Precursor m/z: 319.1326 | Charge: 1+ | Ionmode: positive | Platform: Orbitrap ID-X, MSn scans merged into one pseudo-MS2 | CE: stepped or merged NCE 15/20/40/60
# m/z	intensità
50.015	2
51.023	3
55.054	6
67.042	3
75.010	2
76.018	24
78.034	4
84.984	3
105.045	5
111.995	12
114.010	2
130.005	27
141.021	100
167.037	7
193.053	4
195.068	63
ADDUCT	[M+H]+
CANDIDATE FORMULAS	C16H19ClN4O (+1.8 ppm), C14H24ClN2O2P (-3.4 ppm), C16H21F3OS (-3.8 ppm), C18H19FO4 (-4.4 ppm), C9H21F2N4O4P (-4.8 ppm); 27 CHNOPSFCl formulas within 5 ppm
FORMULA	C16H19ClN4O
SMILES	CCc1cnc(OC2CCN(c3ncccc3Cl)CC2)nc1
